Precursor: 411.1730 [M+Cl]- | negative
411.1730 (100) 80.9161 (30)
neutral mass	376.2050
candidate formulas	C23H30F2S (-0.1 ppm), C17H29F5O3 (-0.2 ppm), C20H29ClN4O (+1.6 ppm), C22H29FO4 (-3.7 ppm); 26 CHNOPSFCl formulas within 5 ppm
formula	C22H29FO4
precursor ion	C22H29ClFO4-
instrument	Orbitrap ID-X
collision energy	NCE 20%
